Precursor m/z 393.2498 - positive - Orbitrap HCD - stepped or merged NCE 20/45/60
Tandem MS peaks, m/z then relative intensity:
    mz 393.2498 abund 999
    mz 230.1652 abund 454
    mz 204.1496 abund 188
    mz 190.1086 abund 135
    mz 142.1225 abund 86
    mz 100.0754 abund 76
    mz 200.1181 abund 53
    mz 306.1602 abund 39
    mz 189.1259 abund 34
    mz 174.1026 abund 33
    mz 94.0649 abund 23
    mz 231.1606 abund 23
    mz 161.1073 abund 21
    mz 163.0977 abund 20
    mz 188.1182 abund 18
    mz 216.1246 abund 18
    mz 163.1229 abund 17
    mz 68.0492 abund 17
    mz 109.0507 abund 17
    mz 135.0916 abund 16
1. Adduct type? [M+H]+
2. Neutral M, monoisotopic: 392.2437
3. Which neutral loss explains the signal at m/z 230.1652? C7H9N5
4. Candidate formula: C21H28N8
5. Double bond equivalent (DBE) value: 12
6. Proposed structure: CCc1c(C)nc(C2CC2)nc1N1CCN(c2c(C)c(C)nc3ncnn23)CC1
